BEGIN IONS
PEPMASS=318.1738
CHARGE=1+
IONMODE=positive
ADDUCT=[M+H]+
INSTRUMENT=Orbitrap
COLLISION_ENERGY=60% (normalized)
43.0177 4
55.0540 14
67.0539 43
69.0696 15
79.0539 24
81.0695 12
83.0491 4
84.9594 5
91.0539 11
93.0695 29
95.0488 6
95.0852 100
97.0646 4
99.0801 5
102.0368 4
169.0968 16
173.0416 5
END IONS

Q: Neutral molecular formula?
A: C15H27NO4S
Q: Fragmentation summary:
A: 95.0852 C7H11+, 93.0695 C7H9+, 91.0539 C7H7+, 81.0695 C6H9+, 79.0539 C6H7+, 69.0696 C5H9+, 67.0539 C5H7+, 55.0540 C4H7+
Q: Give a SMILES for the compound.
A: C1CC(CCS(=O)(=O)NC2CCCC23CCOCC3)CO1
